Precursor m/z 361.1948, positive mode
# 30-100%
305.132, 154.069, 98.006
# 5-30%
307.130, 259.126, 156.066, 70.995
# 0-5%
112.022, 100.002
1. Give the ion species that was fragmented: [M+H]+
2. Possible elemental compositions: C20H28N2O2S (+1.0 ppm), C19H30ClFO3 (+2.1 ppm), C20H25FN2O3 (+7.2 ppm); 60 CHNOPSFCl formulas within 10 ppm
3. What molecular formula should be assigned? C20H28N2O2S
4. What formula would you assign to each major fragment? 305.132 C16H21N2O2S+, 259.126 C15H19N2S+, 154.069 C8H12NS+, 98.006 C4H4NS+
5. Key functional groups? ester, secondary amine, benzene ring, thiazole
6. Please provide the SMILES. CC(C)(C)OC(=O)C(NCc1csc(C(C)(C)C)n1)c1ccccc1
7. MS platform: Bruker timsTOF Pro 2
8. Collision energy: stepped 20/40/60 eV
9. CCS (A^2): 189.9
